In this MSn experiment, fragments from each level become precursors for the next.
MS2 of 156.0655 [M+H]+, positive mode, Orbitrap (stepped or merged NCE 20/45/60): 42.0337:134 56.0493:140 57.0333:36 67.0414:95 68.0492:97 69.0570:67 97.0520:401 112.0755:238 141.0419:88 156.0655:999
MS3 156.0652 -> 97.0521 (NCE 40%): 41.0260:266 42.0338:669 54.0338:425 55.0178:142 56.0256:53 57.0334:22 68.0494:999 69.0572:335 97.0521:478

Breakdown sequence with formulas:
C7H10NO3+ -(C2H3O2)-> C5H7NO+
{"formula": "C7H9NO3", "smiles": "CCc1nc(C)c(C(=O)O)o1"}
